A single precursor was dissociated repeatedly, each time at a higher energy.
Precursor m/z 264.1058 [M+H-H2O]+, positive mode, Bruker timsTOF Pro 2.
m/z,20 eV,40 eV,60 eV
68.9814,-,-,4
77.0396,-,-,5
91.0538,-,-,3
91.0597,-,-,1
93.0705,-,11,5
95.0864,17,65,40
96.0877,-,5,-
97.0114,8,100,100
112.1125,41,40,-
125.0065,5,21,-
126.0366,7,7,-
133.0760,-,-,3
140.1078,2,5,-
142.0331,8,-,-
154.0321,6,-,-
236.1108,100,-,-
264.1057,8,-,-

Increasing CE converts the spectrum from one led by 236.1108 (C13H18NOS+) to one led by 97.0114 (C5H5S+).
FORMULA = C14H19NO3S
SMILES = c1cscc1CC(=O)NCC1(C(=O)O)CCCCC1
